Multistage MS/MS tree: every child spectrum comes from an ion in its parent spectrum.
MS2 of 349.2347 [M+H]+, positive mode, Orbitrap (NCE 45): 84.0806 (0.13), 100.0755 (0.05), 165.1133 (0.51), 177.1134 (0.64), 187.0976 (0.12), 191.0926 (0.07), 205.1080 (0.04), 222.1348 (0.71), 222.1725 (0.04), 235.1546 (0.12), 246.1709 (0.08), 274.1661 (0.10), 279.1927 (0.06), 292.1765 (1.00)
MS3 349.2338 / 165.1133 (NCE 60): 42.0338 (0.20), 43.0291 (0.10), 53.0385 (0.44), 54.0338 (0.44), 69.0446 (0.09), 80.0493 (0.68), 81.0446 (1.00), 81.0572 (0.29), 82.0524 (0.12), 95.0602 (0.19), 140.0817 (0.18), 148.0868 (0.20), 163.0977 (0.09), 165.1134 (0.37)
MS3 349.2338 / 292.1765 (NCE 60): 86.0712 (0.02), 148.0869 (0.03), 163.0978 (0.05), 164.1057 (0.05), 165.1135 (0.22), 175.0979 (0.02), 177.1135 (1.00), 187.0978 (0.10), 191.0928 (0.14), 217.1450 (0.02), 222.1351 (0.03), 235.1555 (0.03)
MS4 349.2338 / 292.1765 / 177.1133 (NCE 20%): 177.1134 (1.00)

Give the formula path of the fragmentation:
C17H29N6O2+, minus C9H16N2O2 gives C8H13N4+
C17H29N6O2+, minus C3H7N gives C14H22N5O2+, minus C5H9NO2 gives C9H13N4+
Formula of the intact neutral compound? C17H28N6O2. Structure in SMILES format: C(C)CC(=O)NCC(=O)Nc1c(C)nc(N2CCN(C)CC2)nc1C.
